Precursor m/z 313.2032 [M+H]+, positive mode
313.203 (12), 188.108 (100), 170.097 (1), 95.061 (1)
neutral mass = 312.1950
candidate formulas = C18H24N4O (+2.9 ppm), C8H25FN10S (-2.9 ppm), C14H29FO6 (+3.5 ppm); 19 CHNOPSFCl formulas within 10 ppm
formula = C18H24N4O
fragments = 188.108 C12H14NO+
smiles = Cc1ccc(N2CCCC2)c(C(=O)N(C)Cc2nccn2C)c1
instrument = Bruker timsTOF Pro 2
collision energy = 20 eV
ccs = 169.7
